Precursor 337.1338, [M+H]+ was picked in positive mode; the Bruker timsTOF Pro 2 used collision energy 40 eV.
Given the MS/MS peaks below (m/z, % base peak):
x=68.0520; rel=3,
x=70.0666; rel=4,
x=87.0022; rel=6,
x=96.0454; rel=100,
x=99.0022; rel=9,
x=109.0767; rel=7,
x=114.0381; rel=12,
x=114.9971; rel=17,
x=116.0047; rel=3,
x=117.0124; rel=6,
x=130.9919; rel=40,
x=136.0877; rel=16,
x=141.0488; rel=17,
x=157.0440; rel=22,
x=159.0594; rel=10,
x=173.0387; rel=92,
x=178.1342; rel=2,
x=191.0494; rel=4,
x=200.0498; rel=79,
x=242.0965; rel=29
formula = C15H20N4O3S
groups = sulfonamide, pyridine, pyrrolidine, imidazole
smiles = CC(C)n1cnc(S(=O)(=O)N2CCC(Oc3cccnc3)C2)c1
